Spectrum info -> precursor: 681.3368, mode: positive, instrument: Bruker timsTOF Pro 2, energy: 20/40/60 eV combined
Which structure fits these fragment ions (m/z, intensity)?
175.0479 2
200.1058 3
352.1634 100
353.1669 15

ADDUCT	[2M+Na]+
FORMULA	C18H23N3O3
FRAGMENTS	352.1634 C18H23N3NaO3+; 200.1058 C11H15NNaO+
SMILES	CC1CN(C(=O)Nc2cc(C(C)C)on2)CC(c2ccccc2)O1
NAME	2-methyl-6-phenyl-N-[5-(propan-2-yl)-1,2-oxazol-3-yl]morpholine-4-carboxamide
